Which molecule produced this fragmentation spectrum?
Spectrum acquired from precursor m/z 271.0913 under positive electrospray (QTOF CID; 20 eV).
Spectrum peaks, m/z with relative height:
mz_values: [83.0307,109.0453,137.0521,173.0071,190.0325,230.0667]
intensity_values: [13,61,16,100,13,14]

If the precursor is [M+H]+, then M = 271.0913 - 1.0073 = 270.0840 Da.
Elemental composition C12H15FN2O2S (+0.7 ppm, RDBE 6), picked from 28 formulas within 10 ppm.
The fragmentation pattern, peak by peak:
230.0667 C10H13FNO2S+, loss of C2H3N
190.0325 C10H8NOS+, loss of C2H8FNO
173.0071 C7H6FO2S+, loss of C5H10N2
109.0453 C7H6F+, loss of C5H10N2O2S; fluorobenzyl
Each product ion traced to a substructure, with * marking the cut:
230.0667 *C(CC)NS(=O)(=O)c1c(C)cccc1F
173.0071 *S(=O)(=O)c1c(C)cccc1F
109.0453 *c1c(C)cccc1F
Correct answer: CCC(CC#N)NS(=O)(=O)c1c(C)cccc1F with formula C12H15FN2O2S
